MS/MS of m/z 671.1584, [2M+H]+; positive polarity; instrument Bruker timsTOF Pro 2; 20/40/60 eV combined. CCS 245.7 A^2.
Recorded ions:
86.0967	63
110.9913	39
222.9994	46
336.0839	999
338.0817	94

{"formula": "C15H17N3O2S2", "smiles": "CC1CCCN1C(=O)Cc1csc(NC(=O)c2cccs2)n1", "name": "N-{4-[2-(2-methylpyrrolidin-1-yl)-2-oxoethyl]-1,3-thiazol-2-yl}thiophene-2-carboxamide"}
